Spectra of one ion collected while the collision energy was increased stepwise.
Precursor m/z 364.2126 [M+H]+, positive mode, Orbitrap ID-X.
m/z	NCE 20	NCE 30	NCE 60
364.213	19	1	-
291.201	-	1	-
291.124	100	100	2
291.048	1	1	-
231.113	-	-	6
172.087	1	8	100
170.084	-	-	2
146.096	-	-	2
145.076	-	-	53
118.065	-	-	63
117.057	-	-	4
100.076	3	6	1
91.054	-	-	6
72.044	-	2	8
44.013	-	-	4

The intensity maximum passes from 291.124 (C17H15N4O+) at low energy to 172.087 (C10H10N3+) at high energy.
Top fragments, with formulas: 291.124 C17H15N4O+, 172.087 C10H10N3+, 145.076 C9H9N2+, 118.065 C8H8N+. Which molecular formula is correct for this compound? C21H25N5O. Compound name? N,N-diethyl-4-({[3-methyl-4-(1H-1,2,4-triazol-1-yl)phenyl]methyl}amino)benzamide. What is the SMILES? c1(C(=O)N(CC)CC)ccc(NCc2ccc(-n3cncn3)c(C)c2)cc1.
